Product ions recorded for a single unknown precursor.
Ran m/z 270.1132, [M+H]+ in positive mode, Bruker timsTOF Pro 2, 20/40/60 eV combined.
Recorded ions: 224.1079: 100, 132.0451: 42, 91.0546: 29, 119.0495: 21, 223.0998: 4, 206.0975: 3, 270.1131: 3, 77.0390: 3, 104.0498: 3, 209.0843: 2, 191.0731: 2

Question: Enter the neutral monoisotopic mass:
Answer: 269.1052
Question: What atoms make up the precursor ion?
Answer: C16H16NO3+
Question: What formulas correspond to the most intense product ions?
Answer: 224.1079 C15H14NO+; 223.0998 C15H13NO+; 132.0451 C8H6NO+; 119.0495 C8H7O+; 91.0546 C7H7+
Question: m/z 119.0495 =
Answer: C8H7O+
Question: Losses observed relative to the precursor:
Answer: CH2O2 (formic acid (or H2O + CO)) to 224.1079
Question: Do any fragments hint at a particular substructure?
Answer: 91.0546 = benzyl/tropylium; 77.0390 = phenyl
Question: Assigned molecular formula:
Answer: C16H15NO3
Question: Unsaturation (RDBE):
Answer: 10
Question: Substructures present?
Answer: carboxylic acid, amide, benzene ring
Question: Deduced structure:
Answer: Cc1cccc(C(=O)Nc2cccc(CC(=O)O)c2)c1
